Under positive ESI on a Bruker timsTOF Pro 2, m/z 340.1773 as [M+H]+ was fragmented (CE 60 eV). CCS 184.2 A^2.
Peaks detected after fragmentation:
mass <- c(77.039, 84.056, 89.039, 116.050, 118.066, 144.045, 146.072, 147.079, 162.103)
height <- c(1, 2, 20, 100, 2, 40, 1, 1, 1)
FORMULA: C18H21N5O2
GROUPS: amide, alcohol, pyridine
SMILES: Cn1cnnc1C1CC(O)C(CNC(=O)c2cc3ccccn3c2)C1
